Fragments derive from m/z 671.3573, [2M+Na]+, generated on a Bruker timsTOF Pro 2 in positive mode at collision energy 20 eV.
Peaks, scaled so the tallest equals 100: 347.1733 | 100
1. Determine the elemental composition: C20H24N2O2
2. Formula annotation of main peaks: 347.1733 C20H24N2NaO2+
